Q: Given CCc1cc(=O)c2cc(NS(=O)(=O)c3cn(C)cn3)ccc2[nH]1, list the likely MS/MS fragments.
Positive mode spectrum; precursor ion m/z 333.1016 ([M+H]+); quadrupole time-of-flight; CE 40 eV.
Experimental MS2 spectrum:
minor, ≤ 5 %: [160.0995 [C10H12N2+]]
intermediate, 5–30 %: [145.0764 [C9H9N2+], 161.0827, 187.0869 [C11H11N2O+]]
dominant, > 30 %: [188.0948 [C11H12N2O+]]
Ion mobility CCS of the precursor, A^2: 177.8
